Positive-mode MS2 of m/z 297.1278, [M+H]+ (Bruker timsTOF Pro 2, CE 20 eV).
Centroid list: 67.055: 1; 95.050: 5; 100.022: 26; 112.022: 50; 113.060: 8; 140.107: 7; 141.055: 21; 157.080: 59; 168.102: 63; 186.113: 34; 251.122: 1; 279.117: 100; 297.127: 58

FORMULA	C14H20N2O3S
SMILES	CCN(CCc1nccs1)C(=O)C1CCC(C(=O)O)C1
